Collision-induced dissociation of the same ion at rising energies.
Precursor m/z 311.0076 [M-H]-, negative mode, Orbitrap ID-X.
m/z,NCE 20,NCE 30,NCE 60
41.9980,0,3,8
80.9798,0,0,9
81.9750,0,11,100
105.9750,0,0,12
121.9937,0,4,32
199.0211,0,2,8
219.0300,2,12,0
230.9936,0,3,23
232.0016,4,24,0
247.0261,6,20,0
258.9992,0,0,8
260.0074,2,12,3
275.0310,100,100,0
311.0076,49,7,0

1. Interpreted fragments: 275.0310 C13H11N2OS2-, 260.0074 C12H8N2OS2-, 121.9937 C5H2N2S-, 105.9750 C5NS-
2. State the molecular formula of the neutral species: C13H13ClN2OS2
3. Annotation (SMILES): CCc1c(C(=O)NN=Cc2ccc(Cl)s2)csc1C
